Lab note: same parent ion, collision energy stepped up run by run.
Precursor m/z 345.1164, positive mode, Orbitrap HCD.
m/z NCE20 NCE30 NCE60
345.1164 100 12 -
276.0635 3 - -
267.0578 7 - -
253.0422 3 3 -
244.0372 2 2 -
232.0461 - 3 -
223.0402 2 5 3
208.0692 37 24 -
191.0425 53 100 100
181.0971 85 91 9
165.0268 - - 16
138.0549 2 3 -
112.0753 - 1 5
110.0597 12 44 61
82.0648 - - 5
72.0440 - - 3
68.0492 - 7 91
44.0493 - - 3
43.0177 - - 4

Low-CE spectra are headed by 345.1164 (C14H16F3N4O3+); high-CE spectra are headed by 191.0425 (C7H6F3N2O+).
- Adduct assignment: [M+H]+
- Assign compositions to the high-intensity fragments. 208.0692 C7H9F3N3O+, 191.0425 C7H6F3N2O+, 181.0971 C9H13N2O2+, 165.0268 C5H4F3N2O+, 110.0597 C6H8NO+, 68.0492 C4H6N+
- Neutral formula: C14H15F3N4O3
- Inferred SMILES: Cc1noc(C)c1CC(=O)NCCn1nc(C(F)(F)F)ccc1=O
